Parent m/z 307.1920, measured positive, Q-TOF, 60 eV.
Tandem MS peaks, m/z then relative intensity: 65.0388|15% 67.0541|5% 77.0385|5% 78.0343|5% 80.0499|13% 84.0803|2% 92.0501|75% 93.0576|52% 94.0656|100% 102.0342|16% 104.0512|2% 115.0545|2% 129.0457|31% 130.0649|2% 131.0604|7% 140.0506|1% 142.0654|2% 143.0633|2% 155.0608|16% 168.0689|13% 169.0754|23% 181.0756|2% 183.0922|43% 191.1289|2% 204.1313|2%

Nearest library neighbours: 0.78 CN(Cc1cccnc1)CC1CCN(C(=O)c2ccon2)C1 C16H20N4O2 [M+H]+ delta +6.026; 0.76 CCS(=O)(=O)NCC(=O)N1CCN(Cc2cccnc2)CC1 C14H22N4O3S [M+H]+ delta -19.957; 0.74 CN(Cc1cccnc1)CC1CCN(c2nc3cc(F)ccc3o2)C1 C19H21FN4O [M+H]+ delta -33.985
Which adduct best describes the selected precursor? [M+H]+
MolecularFormula: C19H22N4
Index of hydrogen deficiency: 11
Molecular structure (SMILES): CN(Cc1cccnc1)CC1CCN(c2ccc(C#N)cc2)C1
